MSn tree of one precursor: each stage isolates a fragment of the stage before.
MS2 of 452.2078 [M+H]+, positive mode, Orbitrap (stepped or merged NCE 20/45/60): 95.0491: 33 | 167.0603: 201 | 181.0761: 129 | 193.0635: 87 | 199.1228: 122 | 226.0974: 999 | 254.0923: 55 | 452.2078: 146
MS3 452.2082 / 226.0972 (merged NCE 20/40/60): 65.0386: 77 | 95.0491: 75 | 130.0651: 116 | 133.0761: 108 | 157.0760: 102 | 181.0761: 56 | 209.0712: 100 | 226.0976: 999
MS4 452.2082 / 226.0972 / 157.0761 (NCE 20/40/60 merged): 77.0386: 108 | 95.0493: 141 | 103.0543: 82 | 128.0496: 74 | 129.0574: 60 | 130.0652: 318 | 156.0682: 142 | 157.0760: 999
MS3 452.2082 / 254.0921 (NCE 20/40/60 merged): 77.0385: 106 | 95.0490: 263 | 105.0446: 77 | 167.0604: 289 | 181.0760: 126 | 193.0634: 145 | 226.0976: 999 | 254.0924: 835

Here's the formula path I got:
C27H26N5O2+, minus C14H14N2O gives C13H12N3O+, minus C3H3NO gives C10H9N2+
What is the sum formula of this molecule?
C27H25N5O2
Proposed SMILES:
Cc1nn(-c2ccccc2)c2nc(C(=O)N3CCC(C4C(=O)Nc5ccccc54)CC3)ccc12
